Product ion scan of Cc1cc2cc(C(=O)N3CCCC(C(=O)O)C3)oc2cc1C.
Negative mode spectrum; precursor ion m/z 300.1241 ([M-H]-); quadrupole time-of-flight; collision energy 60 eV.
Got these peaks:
"130.0422","4" "143.0502","17" "144.0579","32" "145.0659","100"
Collision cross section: 181.3
